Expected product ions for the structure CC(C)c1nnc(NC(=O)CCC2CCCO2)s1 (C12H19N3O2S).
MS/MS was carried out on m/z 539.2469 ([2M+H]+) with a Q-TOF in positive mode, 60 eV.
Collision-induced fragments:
> 30 %: m/z 127.0756; 144.0593
5–30 %: m/z 85.0288
≤ 5 %: m/z 81.0697; 99.0806; 109.0658; 170.0370
CCS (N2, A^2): 228.4
